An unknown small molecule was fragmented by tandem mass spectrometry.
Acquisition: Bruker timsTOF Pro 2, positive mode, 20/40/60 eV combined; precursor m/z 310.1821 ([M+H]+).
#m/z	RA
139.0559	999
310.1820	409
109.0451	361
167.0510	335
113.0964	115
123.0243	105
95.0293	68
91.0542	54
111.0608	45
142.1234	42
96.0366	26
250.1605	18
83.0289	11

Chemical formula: C17H24FNO3
Substructure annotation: ester, methoxy, tertiary amine, benzene ring, aryl fluoride
Compound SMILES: COC(=O)C(c1ccc(F)cc1)N(C)CCC1CCOCC1
